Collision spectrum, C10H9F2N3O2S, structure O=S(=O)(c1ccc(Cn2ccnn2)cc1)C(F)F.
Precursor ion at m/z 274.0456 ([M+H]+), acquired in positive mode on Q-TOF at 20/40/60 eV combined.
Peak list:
# abundant (>30%)
274.046 [C10H10F2N3O2S+]; 205.013 [C8H7F2O2S+]; 154.009; 90.047; 89.040
# less abundant (5-30%)
159.080 [C9H9N3+]; 107.050; 106.042; 78.048
# low abundance (<5%)
77.040
